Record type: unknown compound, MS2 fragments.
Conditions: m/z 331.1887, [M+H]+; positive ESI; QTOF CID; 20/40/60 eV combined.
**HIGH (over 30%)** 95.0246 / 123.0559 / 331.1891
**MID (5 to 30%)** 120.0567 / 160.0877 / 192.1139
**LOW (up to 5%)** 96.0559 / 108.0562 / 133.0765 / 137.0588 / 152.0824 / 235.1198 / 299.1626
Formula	C16H22N6O2
Smiles	CCn1cc(C(=O)NCC2CC(OC)CN2c2ccncn2)cn1
